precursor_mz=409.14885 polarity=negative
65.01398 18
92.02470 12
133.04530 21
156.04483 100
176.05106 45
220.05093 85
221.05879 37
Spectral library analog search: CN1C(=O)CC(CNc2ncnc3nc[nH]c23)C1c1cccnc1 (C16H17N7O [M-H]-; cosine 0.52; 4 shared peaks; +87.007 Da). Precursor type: [M-H]-. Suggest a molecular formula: C19H21F3N4O3. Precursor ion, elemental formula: C19H20F3N4O3-. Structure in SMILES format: O=C(Nc1ccn(CC(=O)N2CCOCC2)n1)c1ccccc1CCC(F)(F)F. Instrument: Orbitrap ID-X. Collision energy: NCE 60%.
